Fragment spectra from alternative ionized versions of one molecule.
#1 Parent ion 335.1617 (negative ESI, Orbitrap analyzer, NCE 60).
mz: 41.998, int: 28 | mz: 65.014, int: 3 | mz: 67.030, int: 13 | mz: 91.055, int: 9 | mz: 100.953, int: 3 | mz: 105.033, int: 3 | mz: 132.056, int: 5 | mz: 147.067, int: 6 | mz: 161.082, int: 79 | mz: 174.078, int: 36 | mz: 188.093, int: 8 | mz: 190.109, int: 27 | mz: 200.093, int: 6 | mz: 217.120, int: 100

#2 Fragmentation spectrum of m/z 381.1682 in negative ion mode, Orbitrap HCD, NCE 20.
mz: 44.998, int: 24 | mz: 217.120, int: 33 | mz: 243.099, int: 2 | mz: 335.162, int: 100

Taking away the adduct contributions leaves 336.1690 from 335.1617 as [M-H]-, 336.1700 from 381.1682 as [M+HCOO]-.
{"formula": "C18H20N6O", "fragments": "from the [M+HCOO]- precursor, 335.162 C18H19N6O-, 217.120 C10H13N6-", "smiles": "Cc1nc(NCCNC(=O)Cc2ccccc2)cc(-n2cccn2)n1"}
